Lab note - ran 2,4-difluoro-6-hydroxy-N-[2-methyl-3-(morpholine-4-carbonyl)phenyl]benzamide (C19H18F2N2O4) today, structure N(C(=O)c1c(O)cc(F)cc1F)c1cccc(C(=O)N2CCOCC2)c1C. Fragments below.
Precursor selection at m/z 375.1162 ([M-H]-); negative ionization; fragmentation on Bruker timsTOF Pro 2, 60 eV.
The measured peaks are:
89.004 / 60 | 109.011 / 14 | 129.016 / 100 <C6H3F2O->
